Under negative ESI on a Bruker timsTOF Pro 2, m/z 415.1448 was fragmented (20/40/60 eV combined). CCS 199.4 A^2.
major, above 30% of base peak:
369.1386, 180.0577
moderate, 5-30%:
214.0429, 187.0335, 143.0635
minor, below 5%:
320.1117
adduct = [M+HCOO]-
candidate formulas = C19H19F5N2 (-0.7 ppm), C19H22N4O2S (+0.7 ppm), C27H18N2 (-1.1 ppm), C12H22N10S2 (-1.2 ppm), C12H25ClFN6O2P (+4.5 ppm); 89 CHNOPSFCl formulas within 10 ppm
formula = C19H22N4O2S
neutral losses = CH2O2 (formic acid from the adduct) to 369.1386
smiles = CC(NC(=O)Cn1c(-c2cscn2)nc2ccccc21)C1CCOCC1
